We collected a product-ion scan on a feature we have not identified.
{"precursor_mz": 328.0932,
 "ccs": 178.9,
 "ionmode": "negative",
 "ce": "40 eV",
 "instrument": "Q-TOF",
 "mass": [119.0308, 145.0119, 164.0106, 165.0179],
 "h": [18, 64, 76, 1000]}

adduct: [M-H]-
neutral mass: 329.0998
precursor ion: C17H15FN3OS-
fragments: 165.0179 C9H6FS-; 164.0106 C9H5FS-; 145.0119 C9H5S-
formula: C17H16FN3OS
rdbe: 11
groups: amide; benzene ring; thiophene; imidazole; aryl fluoride
smiles: Cc1c(C(=O)NC2CCc3nccn3C2)sc2cccc(F)c12
